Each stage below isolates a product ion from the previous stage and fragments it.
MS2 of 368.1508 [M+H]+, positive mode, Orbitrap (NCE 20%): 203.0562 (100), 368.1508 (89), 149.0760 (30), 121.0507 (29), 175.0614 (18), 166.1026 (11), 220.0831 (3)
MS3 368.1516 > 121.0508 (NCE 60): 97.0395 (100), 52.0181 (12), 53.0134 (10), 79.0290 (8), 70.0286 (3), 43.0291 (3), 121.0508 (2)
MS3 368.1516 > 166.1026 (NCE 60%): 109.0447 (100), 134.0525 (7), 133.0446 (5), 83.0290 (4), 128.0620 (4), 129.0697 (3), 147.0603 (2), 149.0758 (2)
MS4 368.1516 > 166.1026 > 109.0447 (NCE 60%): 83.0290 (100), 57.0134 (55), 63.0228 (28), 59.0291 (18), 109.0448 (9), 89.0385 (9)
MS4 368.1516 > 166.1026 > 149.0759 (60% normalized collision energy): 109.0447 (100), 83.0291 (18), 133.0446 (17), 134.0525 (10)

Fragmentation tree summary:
C19H19FN5O2+ -(C14H14FNO2)-> C5H5N4+
C19H19FN5O2+ -(C9H6N4O2)-> C10H13FN+ -(C3H7N)-> C7H6F+
C19H19FN5O2+ -(C9H6N4O2)-> C10H13FN+ -(H3N)-> C10H10F+
Q: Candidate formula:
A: C19H18FN5O2
Q: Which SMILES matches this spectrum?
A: O=C(CCc1nc(-c2ncccn2)no1)N1CCCC1c1cccc(F)c1
Q: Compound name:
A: 1-[2-(3-fluorophenyl)pyrrolidin-1-yl]-3-[3-(pyrimidin-2-yl)-1,2,4-oxadiazol-5-yl]propan-1-one
